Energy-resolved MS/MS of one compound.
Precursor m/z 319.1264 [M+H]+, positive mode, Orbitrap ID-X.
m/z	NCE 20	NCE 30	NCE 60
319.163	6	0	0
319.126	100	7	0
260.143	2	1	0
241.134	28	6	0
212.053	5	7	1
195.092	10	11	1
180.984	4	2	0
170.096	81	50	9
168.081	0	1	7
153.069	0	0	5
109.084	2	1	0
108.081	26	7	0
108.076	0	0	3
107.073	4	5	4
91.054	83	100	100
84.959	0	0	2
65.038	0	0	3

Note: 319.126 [C20H19N2S+] is the top peak at low CE, replaced by 91.054 [C7H7+] once the energy is high.
FRAGMENTS	170.096 C12H12N+, 108.081 C7H10N+, 91.054 C7H7+
FORMULA	C20H18N2S
SMILES	S=C(NCc1ccccc1)Nc1ccc(-c2ccccc2)cc1
